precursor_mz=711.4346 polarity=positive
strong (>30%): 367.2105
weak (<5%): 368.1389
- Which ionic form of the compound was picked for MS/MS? [2M+Na]+
- What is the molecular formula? C19H28N4O2
- Product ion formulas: 367.2105 C19H28N4NaO2+
- MS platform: Bruker timsTOF Pro 2
- Energy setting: 40 eV
- CCS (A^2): 275.2
